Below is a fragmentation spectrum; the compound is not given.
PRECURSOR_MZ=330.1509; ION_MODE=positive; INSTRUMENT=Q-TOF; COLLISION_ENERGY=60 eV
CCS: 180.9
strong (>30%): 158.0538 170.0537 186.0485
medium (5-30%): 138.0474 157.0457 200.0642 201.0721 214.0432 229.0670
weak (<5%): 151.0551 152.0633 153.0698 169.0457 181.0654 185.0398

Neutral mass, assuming [M+H]+: 330.1509 - 1.0073 = 329.1436 Da.
The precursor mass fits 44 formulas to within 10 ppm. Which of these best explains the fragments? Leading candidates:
C19H20FNO3 +2.7 ppm, 95%
C13H21FN5O2P +5.9 ppm, 78%
C12H17F2N7O2 +7.4 ppm, 90%
C9H24N5O6P -8.5 ppm, 86%
Going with C19H20FNO3 here - most fragments fit it, +2.7 ppm off, RDBE 10.
Diagnostic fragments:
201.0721 C13H10FO+, loss of C6H11NO2
186.0485 C12H7FO+, loss of C7H14NO2
170.0537 C12H7F+, loss of C7H14NO3
158.0538 C11H7F+, loss of C8H14NO3
157.0457 C11H6F+, loss of C8H15NO3
Structural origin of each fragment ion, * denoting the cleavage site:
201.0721 *c1ccc(-c2ccc(OC)cc2)cc1F
186.0485 *Oc1ccc(-c2ccc(*)c(F)c2)cc1
170.0537 *c1ccc(-c2ccc(*)c(F)c2)cc1
Hence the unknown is COc1ccc(-c2ccc(C(=O)N3CCCC(O)C3)c(F)c2)cc1, corresponding to C19H20FNO3.
